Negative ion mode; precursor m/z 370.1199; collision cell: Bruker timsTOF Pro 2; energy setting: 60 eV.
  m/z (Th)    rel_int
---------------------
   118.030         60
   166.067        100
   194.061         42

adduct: [M-H]-
candidate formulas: C22H17N3O3 (+0.5 ppm), C12H18FN9O2S (-4.4 ppm), C14H22ClN7OS (-6.3 ppm), C10H14F5N9O (+8.2 ppm); 95 CHNOPSFCl formulas within 10 ppm
formula: C22H17N3O3
fragments: 194.061 C13H8NO-; 166.067 C12H8N-; 118.030 C7H4NO-
smiles: CNC(=O)c1ccc(NC(=O)c2cc(-c3ccco3)nc3ccccc23)cc1
